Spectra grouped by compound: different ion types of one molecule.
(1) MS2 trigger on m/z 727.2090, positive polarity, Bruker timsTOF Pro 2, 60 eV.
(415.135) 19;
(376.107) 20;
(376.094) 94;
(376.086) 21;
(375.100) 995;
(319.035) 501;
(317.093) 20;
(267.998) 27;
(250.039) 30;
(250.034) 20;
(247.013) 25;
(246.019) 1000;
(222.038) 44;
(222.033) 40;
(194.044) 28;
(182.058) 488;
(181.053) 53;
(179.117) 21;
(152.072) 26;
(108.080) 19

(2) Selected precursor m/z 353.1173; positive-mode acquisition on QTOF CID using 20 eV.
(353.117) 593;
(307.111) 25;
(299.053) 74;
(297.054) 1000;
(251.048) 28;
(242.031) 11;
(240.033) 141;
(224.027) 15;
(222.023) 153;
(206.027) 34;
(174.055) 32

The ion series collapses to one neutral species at 352.1099 from 727.2090 as [2M+Na]+; 352.1100 from 353.1173 as [M+H]+.
1. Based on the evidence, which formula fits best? C16H20N2O5S
2. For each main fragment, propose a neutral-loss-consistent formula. from the [2M+Na]+ precursor, 246.019 C10H9NNaO3S+; 182.058 C10H9NNaO+
3. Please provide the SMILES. CCC(C)N(CC(=O)O)S(=O)(=O)c1ccc(OC)c2cccnc12
4. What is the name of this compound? 2-[N-(butan-2-yl)-5-methoxyquinoline-8-sulfonamido]acetic acid
